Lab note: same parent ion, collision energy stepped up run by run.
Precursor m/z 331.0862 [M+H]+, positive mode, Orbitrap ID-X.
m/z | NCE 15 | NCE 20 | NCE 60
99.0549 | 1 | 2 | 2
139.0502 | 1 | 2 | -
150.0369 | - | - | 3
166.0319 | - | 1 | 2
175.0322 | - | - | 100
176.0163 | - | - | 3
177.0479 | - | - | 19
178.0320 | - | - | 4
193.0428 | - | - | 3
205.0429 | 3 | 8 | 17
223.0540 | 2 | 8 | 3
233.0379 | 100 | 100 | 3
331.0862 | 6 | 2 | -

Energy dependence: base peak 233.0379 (C11H9N2O2S+) at low CE -> 175.0322 (C9H7N2S+) at high CE.
- Formula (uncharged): C15H14N4O3S
- Any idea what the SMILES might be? Cc1cc(NC(=O)Cn2cnc3sc4c(c3c2=O)CCC4)no1
